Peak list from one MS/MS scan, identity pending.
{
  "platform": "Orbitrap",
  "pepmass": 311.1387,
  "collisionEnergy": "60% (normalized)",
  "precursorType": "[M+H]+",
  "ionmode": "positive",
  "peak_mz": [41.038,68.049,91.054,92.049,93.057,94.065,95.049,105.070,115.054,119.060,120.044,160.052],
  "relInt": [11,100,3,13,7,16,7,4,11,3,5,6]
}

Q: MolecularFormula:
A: C18H18N2O3
Q: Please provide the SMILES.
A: COc1ccccc1OCC#CCNC(=O)Nc1ccccc1
